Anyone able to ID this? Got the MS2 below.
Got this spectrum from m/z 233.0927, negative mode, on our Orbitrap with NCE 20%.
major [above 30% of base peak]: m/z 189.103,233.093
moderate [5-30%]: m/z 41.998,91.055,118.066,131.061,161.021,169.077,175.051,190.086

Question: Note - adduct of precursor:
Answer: [M-H]-
Question: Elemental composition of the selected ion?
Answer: C12H13N2O3-
Question: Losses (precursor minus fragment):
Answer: CO2 (carbon dioxide) to 189.103
Question: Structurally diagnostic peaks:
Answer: 41.998 = cyanate
Question: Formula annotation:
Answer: C12H14N2O3
Question: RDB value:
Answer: 7
Question: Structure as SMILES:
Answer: O=C(O)CN1CCC(c2ccccc2)NC1=O
Question: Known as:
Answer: 2-(2-oxo-4-phenyl-1,3-diazinan-1-yl)acetic acid
